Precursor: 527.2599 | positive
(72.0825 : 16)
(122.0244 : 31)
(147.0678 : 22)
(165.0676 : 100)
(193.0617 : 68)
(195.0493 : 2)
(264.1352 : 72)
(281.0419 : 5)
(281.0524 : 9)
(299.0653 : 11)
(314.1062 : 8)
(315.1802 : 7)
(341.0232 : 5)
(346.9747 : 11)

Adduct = [2M+H]+
Formula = C13H17N3O3
Fragments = 264.1352 C13H18N3O3+, 193.0617 C9H9N2O3+, 165.0676 C8H9N2O2+, 122.0244 C6H4NO2+, 72.0825 C4H10N+
Groups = amide; pyridine; pyrrolidine
Smiles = CC(NC(=O)c1cncc(O)c1)C(=O)N1CCCC1
Instrument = Bruker timsTOF Pro 2
Collision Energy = 40 eV
Ccs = 265.0
